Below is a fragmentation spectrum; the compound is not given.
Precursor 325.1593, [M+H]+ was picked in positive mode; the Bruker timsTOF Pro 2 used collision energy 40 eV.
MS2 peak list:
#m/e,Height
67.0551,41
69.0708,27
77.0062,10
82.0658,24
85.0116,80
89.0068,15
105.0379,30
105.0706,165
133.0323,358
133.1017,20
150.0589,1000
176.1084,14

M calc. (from [M+H]+): 325.1593 - 1.0073 = 324.1520 Da
Only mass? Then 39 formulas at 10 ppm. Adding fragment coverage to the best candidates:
C11H19F3N6O2 -0.4 ppm, 100%
C12H23F2N4O2P -2.0 ppm, 100%
C16H24N2O3S +3.9 ppm, 100%
Coverage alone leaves C16H24N2O3S and C11H19F3N6O2 tied. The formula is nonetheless C16H24N2O3S (+3.9 ppm, RDBE 6).
Here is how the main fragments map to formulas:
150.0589 C5H12NO2S+, loss of C11H13NO
133.0323 C5H9O2S+, loss of C11H16N2O
105.0706 C8H9+, loss of C8H16N2O3S
105.0379 C4H9OS+, loss of C12H16N2O2
85.0116 C4H5S+, loss of C12H20N2O3
67.0551 C5H7+, loss of C11H18N2O3S
Assign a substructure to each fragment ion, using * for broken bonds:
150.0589 *NCC1CCCS1(=O)=O
133.0323 *CC1CCCS1(=O)=O
The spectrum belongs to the C16H24N2O3S compound Cc1cccc(C(C)CNC(=O)NCC2CCCS2(=O)=O)c1.
